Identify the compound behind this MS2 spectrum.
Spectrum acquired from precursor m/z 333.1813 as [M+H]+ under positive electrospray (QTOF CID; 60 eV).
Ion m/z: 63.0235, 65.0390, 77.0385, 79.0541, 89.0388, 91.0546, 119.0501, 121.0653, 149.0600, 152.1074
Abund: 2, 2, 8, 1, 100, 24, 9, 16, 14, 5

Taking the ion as [M+H]+, the neutral mass is 333.1813 - 1.0073 = 332.1740 Da.
Taking C18H24N2O4 from the 36 candidates at 10 ppm (+1.3 ppm error, RDBE 8).
Assigned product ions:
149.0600 C9H9O2+, loss of C9H16N2O2
121.0653 C8H9O+, loss of C10H16N2O3
119.0501 C8H7O+, loss of C10H18N2O3
91.0546 C7H7+, loss of C11H18N2O4; benzyl/tropylium
89.0388 C7H5+, loss of C11H20N2O4
Suggested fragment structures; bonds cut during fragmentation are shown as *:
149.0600 *C(=O)c1cccc(COC)c1
121.0653 *c1cccc(COC)c1
119.0501 *c1cccc(COC)c1
91.0546 *Cc1cccc(*)c1
The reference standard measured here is (3aR,7aR)-2-[3-(methoxymethyl)benzoyl]-N-methyl-octahydropyrano[3,4-c]pyrrole-7a-carboxamide, C18H24N2O4, CNC(=O)C12CCOCC1CN(C(=O)c1cccc(COC)c1)C2.
